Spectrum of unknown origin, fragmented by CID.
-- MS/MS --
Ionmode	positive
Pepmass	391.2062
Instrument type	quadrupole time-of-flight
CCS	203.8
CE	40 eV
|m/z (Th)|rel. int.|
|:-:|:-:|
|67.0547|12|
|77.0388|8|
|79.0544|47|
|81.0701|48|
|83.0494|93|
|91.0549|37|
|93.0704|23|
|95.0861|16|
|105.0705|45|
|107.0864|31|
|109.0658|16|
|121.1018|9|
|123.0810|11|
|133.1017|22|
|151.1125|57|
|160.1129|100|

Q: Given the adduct [M+H]+, what is the neutral mass? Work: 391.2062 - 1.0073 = 390.1989 Da.
10 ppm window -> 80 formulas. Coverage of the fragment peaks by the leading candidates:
C16H25F3N6O2 -0.5 ppm, 100%
C21H28ClFN4 +0.7 ppm, 100%
C14H30N8OS2 +1.3 ppm, 100%
C21H30N2O3S +3.1 ppm, 100%
C13H26N8O6 +3.6 ppm, 100%
C21H30N2O3S and C13H26N8O6 tie on the fragments. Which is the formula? C21H30N2O3S (+3.1 ppm, RDBE 8).
Interpretation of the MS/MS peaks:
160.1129 C11H14N+, loss of C10H17NO3S
151.1125 C10H15O+, loss of C11H16N2O2S
105.0705 C8H9+, loss of C13H22N2O3S
91.0549 C7H7+, loss of C14H24N2O3S; benzyl/tropylium
83.0494 C5H7O+, loss of C16H24N2O2S
81.0701 C6H9+, loss of C15H22N2O3S
79.0544 C6H7+, loss of C15H24N2O3S
For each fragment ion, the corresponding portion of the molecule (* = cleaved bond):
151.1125 *C1C2CCOC2C12CCCC2
91.0549 *Cc1ccc(*)cc1
79.0544 *c1ccc(*)cc1
Structure: O=S(=O)(c1ccc(CNC2C3CCOC3C23CCCC3)cc1)N1CCCC1 (C21H30N2O3S).
